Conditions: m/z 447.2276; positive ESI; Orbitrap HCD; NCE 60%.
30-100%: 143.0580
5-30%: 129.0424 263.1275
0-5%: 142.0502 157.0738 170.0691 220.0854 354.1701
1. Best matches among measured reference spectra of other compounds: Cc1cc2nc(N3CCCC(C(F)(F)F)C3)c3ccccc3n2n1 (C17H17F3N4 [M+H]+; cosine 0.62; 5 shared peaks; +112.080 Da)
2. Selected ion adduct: [M+Na]+
3. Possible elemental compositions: C25H32F4O (-1.3 ppm), C21H38ClFO5 (-1.9 ppm), C26H28N6 (+2.0 ppm), C17H34ClF5N4 (-2.0 ppm); 40 CHNOPSFCl formulas within 5 ppm
4. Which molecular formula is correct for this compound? C26H28N6
5. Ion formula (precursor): C26H28N6Na+
6. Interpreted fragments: 263.1275 C14H16N4Na+, 143.0580 C7H8N2Na+, 129.0424 C6H6N2Na+
7. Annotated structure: c1ccc(CN(CCN(Cc2ccccn2)Cc2ccccn2)Cc2ccccn2)nc1
8. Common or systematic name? TPEN
